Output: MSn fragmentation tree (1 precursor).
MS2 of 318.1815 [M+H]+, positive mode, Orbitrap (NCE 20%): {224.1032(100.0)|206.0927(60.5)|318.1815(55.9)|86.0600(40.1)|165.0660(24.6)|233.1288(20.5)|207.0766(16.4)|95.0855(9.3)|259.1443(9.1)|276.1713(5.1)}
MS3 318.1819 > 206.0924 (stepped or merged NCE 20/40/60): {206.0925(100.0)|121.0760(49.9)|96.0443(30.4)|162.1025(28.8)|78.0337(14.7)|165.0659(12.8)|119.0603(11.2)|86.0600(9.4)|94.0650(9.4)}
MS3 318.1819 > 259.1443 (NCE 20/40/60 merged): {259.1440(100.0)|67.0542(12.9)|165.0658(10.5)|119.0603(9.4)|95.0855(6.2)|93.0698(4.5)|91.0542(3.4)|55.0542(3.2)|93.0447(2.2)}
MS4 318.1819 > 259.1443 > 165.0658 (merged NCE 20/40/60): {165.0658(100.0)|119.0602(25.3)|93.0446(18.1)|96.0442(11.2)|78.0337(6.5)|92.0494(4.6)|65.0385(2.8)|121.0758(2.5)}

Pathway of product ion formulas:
C17H24N3O3+ -(C7H12O)-> C10H12N3O2+
C17H24N3O3+ -(C2H5NO)-> C15H19N2O2+ -(C7H10)-> C8H9N2O2+
formula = C17H23N3O3
smiles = CC(=O)N1CCN(c2cccc(C(=O)O)n2)CC12CCCCC2
